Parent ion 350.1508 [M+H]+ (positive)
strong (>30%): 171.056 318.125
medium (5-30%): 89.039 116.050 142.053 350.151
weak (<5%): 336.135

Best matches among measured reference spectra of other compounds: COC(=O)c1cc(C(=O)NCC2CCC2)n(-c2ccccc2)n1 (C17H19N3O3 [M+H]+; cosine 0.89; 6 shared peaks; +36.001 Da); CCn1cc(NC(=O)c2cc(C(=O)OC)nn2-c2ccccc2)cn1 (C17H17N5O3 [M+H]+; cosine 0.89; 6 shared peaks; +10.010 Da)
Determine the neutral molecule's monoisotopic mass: 349.1426
What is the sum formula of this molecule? C20H19N3O3
Give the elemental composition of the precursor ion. C20H20N3O3+
Formula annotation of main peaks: 318.125 C19H16N3O2+, 171.056 C10H7N2O+, 142.053 C9H6N2+, 116.050 C8H6N+, 89.039 C7H5+
Structure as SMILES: COC(=O)c1cc(C(=O)Nc2c(C)cccc2C)n(-c2ccccc2)n1
Exam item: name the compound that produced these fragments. methyl 5-[(2,6-dimethylphenyl)carbamoyl]-1-phenyl-1H-pyrazole-3-carboxylate
MS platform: Bruker timsTOF Pro 2
Energy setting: 20/40/60 eV combined
CCS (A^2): 180.5
